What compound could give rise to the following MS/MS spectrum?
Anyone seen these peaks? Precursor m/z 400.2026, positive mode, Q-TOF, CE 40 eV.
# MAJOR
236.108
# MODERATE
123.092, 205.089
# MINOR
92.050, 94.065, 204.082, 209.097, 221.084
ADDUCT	[M+H]+
NEUTRAL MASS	399.1947
PRECURSOR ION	C25H26N3O2+
FRAGMENTS	236.108 C16H14NO+, 205.089 C15H11N+, 123.092 C7H11N2+, 94.065 C6H8N+
FORMULA	C25H25N3O2
RDBE	15
GROUPS	amide; methoxy; benzene ring; pyridine; indole
SMILES	c1ncccc1CN(C)C(=O)CCc1c(-c2ccc(OC)cc2)[nH]c2ccccc12
